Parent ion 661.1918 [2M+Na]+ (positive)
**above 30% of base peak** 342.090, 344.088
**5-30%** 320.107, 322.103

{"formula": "C14H22ClNO3S", "fragments": "342.090 C14H22ClNNaO3S+", "groups": "methoxy; sulfonamide; benzene ring; aryl chloride", "smiles": "CCCN(CCC)S(=O)(=O)c1cc(Cl)c(C)cc1OC", "name": "5-chloro-2-methoxy-4-methyl-N,N-dipropylbenzene-1-sulfonamide", "instrument": "Bruker timsTOF Pro 2", "collision_energy": "40 eV", "ccs": "256.3"}
